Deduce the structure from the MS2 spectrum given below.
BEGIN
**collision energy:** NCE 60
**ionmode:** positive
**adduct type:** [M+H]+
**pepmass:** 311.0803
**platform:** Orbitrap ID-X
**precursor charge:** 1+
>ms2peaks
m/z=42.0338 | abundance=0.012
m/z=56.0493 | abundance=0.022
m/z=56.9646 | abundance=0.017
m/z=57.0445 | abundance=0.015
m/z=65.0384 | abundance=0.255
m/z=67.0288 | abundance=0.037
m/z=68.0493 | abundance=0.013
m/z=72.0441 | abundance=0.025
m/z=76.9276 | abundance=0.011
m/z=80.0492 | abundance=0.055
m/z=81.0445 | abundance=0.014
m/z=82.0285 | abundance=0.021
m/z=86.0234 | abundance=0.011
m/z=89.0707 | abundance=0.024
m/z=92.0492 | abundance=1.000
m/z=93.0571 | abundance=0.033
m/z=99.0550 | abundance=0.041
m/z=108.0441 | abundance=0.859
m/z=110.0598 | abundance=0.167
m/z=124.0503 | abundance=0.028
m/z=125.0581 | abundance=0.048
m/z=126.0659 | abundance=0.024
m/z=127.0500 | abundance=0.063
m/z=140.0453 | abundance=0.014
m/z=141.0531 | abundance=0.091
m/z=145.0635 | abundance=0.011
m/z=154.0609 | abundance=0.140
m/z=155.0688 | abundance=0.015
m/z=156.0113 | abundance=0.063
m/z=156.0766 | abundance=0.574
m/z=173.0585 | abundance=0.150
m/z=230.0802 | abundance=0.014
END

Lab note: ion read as [M+H]+, so M = 311.0803 - 1.0073 = 310.0730 Da.
Candidates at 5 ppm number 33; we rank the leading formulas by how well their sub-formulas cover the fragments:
C12H14N4O4S -1.8 ppm, 99%
C11H12FN6O2P -4.2 ppm, 99%
C10H8F2N8O2 -2.6 ppm, 95%
C9H12F2N4O6 +1.7 ppm, 93%
C12H12ClFN6O -4.8 ppm, 79%
Rather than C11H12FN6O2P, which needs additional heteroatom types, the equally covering C12H14N4O4S is selected (-1.8 ppm, RDBE 8).
Main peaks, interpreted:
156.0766 C6H10N3O2+, loss of C6H5NO2S
156.0113 C6H6NO2S+, loss of C6H9N3O2
154.0609 C6H8N3O2+, loss of C6H7NO2S
141.0531 C5H7N3O2+, loss of C7H8NO2S
127.0500 C5H7N2O2+, loss of C7H8N2O2S
125.0581 C5H7N3O+, loss of C7H8NO3S
99.0550 C4H7N2O+, loss of C8H8N2O3S
93.0571 C6H7N+, loss of C6H8N3O4S
92.0492 C6H6N+, loss of C6H9N3O4S
For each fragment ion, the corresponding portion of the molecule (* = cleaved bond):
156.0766 *Nc1cc(OC)nc(OC)n1
156.0113 *S(=O)(=O)c1ccc(N)cc1
154.0609 *Nc1cc(OC)nc(OC)n1
93.0571 *c1ccc(N)cc1
The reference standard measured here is sulfadimethoxine, C12H14N4O4S, COc1cc(NS(=O)(=O)c2ccc(N)cc2)nc(OC)n1.
